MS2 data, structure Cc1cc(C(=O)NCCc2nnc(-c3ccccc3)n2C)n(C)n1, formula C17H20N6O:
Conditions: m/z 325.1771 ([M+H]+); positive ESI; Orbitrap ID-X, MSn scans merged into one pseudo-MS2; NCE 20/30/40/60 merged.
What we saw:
68.049	25
95.049	3
104.049	5
118.065	11
123.055	16
131.060	2
172.087	3
186.103	100
229.109	4
307.167	3
325.177	44
